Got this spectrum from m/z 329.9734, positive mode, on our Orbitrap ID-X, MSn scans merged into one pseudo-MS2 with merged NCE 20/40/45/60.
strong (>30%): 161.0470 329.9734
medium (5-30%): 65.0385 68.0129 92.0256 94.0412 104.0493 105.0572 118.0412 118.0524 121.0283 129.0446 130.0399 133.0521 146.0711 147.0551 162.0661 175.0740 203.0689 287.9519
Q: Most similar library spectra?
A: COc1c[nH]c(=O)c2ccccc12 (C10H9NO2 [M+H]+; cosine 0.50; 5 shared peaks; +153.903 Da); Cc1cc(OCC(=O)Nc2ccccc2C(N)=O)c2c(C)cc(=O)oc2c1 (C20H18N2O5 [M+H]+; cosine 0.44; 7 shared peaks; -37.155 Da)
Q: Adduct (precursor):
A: [M+H]+
Q: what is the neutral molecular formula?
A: C10H8IN3O2
Q: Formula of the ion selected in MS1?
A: C10H9IN3O2+
Q: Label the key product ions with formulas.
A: 203.0689 C10H9N3O2+; 175.0740 C9H9N3O+; 94.0412 C6H6O+; 92.0256 C6H4O+; 65.0385 C5H5+
Q: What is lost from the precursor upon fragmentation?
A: I (an iodine radical) to 203.0689
Q: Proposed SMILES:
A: Nc1nc(Oc2ccc(I)cc2)cc(=O)[nH]1
Q: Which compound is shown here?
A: 2-amino-6-(4-iodophenoxy)-4-pyrimidinol
